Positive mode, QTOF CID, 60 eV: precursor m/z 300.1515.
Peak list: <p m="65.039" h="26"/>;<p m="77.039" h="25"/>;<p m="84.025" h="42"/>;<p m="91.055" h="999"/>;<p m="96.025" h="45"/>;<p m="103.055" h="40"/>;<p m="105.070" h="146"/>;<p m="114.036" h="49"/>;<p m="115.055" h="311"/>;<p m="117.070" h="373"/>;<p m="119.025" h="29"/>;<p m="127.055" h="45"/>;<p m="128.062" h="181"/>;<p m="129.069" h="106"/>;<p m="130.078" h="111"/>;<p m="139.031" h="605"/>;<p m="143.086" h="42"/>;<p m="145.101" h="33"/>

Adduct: [M+H]+
Formula: C17H18FN3O
Smiles: O=C(Nc1ccncc1F)N1CCC(Cc2ccccc2)C1
